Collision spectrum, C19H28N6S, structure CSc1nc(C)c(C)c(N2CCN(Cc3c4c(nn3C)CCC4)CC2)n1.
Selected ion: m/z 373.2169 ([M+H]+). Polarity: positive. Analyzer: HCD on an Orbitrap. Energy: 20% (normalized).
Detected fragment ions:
135.0910 53 C8H11N2+
196.0894 4 C9H14N3S+
237.1164 3 C11H17N4S+
317.0963 20
373.2163 100 C19H29N6S+
